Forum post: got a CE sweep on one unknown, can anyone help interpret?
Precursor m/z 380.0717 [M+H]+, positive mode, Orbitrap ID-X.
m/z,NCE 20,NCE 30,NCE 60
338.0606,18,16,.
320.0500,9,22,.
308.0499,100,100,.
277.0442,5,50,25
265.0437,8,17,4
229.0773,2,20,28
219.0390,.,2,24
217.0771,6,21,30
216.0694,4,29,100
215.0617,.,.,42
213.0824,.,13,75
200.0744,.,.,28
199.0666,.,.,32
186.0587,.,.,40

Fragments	338.0606 C14H13FN3O4S+; 320.0500 C14H11FN3O3S+; 308.0499 C13H11FN3O3S+; 277.0442 C13H10FN2O2S+; 265.0437 C12H10FN2O2S+; 229.0773 C13H10FN2O+; 219.0390 C11H8FN2S+; 215.0617 C12H8FN2O+
Formula	C16H14FN3O5S
Smiles	COC(=O)CN1C(=O)N(c2ccc(C)c(F)c2)c2ncccc2S1(=O)=O
